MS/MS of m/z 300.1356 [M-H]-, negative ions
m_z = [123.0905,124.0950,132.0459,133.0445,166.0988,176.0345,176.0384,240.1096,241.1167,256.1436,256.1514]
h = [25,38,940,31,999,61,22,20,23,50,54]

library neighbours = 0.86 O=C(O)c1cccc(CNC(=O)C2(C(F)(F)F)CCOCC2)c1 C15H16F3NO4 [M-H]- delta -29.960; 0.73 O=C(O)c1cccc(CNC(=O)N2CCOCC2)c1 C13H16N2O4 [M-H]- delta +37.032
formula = C16H19N3O3
fragments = 176.0345 C9H6NO3-, 166.0988 C8H12N3O-, 132.0459 C8H6NO-
groups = carboxylic acid, amide, benzene ring, pyrazole
smiles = Cc1ccc(NC(=O)c2cc(C(C)C)nn2C)cc1C(=O)O
instrument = Bruker timsTOF Pro 2
collision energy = 40 eV
ccs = 185.4
